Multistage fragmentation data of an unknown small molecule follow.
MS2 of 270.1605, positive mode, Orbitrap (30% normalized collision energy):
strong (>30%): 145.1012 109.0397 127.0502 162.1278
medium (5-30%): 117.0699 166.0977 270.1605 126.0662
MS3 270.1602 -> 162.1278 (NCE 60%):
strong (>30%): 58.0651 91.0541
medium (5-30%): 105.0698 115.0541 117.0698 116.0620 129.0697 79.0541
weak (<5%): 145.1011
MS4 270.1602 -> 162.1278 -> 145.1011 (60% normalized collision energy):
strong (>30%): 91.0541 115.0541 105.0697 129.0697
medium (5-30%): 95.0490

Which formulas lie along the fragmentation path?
C16H20N3O+ -(C5H4N2O)-> C11H16N+ -(H3N)-> C11H13+
adduct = [M+H]+
formula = C16H19N3O
smiles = CCC1Cc2ccccc2CN1C(=O)c1cc(C)[nH]n1
